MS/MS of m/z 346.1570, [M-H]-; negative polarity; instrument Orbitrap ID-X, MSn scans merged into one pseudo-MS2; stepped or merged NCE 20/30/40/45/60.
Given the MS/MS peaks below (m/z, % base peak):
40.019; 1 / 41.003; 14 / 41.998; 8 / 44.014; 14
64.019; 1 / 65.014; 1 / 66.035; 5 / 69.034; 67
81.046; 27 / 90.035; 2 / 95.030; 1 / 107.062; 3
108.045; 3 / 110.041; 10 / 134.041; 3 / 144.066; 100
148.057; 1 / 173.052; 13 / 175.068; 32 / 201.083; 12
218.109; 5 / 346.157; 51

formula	C18H22FN3O3
smiles	Cc1c(C(C)NC(=O)C2(O)CCOCC2)cnn1-c1ccc(F)cc1
